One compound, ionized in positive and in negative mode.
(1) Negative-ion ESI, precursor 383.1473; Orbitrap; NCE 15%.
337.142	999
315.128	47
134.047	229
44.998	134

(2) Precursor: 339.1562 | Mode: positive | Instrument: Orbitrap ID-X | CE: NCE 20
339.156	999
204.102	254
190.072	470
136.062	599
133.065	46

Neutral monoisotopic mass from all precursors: 338.1491 from 383.1473 as [M+HCOO]-; 338.1489 from 339.1562 as [M+H]+.
1. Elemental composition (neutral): C17H18N6O2
2. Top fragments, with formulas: from the [M+H]+ precursor, 204.102 C12H14NO2+; 190.072 C8H8N5O+; 136.062 C5H6N5+; 133.065 C9H9O+
3. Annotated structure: Nc1ncnc2c1ncn2CCC(=O)NC1COc2ccccc2C1
